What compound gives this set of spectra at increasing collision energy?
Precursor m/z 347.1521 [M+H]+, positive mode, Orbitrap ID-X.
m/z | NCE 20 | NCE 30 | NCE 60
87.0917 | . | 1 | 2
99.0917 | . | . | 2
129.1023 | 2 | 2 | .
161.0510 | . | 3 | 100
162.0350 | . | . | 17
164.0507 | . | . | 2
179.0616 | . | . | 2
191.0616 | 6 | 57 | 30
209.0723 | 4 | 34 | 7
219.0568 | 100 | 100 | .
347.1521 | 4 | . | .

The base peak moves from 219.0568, C11H8FN2O2+, at the lowest energy to 161.0510, C9H6FN2+, at the highest.
1. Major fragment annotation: 219.0568 C11H8FN2O2+; 191.0616 C10H8FN2O+; 162.0350 C9H5FNO+; 161.0510 C9H6FN2+
2. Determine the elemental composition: C17H19FN4O3
3. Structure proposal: CC(=O)N1CCN(C(=O)Cn2cnc3cc(F)c(C)cc3c2=O)CC1
